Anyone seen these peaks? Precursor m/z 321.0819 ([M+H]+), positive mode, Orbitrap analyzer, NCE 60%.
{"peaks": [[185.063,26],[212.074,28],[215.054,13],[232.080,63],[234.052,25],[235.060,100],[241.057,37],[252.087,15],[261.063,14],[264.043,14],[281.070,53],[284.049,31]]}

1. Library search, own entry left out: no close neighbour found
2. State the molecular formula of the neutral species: C14H10F6N2
3. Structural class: Benzene and substituted derivatives / Biphenyls and derivatives
4. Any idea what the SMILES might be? Nc1ccc(-c2ccc(N)cc2C(F)(F)F)c(C(F)(F)F)c1
5. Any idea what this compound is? 2,2'-Bis(trifluoromethyl)benzidine
